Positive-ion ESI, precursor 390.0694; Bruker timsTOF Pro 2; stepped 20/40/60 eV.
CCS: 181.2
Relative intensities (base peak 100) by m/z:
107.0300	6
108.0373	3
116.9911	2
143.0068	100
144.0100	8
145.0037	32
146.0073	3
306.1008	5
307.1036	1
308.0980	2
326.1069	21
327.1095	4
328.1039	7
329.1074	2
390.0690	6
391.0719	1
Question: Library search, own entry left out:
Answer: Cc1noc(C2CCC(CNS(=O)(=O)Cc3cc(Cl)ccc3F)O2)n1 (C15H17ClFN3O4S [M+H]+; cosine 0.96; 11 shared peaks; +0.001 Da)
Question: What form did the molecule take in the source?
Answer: [M+H]+
Question: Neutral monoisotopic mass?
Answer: 389.0612
Question: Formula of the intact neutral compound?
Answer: C15H17ClFN3O4S
Question: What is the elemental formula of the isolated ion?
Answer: C15H18ClFN3O4S+
Question: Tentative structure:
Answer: c1c(CS(=O)(=O)NCC2CCC(c3nc(C)no3)O2)ccc(F)c1Cl
